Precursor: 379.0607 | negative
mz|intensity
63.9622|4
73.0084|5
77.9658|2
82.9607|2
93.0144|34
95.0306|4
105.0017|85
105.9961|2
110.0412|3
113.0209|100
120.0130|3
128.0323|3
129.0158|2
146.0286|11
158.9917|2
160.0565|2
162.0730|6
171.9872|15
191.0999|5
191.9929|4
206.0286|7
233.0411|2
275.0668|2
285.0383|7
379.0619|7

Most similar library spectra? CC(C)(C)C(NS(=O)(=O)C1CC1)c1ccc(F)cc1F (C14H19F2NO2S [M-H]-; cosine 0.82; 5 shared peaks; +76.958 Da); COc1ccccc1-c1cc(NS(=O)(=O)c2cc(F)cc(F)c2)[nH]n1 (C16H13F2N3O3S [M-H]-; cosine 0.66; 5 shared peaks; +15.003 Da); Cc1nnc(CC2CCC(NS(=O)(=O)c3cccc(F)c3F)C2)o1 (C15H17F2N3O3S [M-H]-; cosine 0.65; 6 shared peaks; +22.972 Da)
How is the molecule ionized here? [M-H]-
Proposed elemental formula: C14H18F2N2O4S2
For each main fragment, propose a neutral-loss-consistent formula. 171.9872 C6H3FNO2S-; 146.0286 C5H8NO2S-; 113.0209 C6H3F2-; 105.0017 C3H5O2S-; 93.0144 C6H2F-
Detected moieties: sulfonamide, benzene ring, piperidine, aryl fluoride
Which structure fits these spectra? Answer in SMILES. O=S(=O)(NC1CCCN(S(=O)(=O)C2CC2)C1)c1c(F)cccc1F
MS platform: Bruker timsTOF Pro 2
Energy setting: 40 eV
CCS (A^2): 175.5
